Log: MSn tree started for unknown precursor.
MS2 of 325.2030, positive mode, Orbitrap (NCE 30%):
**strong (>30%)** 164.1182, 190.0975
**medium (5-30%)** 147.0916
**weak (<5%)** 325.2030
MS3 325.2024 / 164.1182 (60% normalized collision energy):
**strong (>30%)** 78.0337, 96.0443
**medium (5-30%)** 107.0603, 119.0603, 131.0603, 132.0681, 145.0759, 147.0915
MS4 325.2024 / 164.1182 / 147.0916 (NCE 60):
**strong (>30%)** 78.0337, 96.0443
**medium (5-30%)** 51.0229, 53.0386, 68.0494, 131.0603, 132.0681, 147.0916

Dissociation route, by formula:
C19H25N4O+, minus C10H11NO gives C9H14N3+, minus H3N gives C9H11N2+
1. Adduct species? [M+H]+
2. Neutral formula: C19H24N4O
3. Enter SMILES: O=C(NCCCc1ccccc1)NC1CCN(c2ccccn2)C1
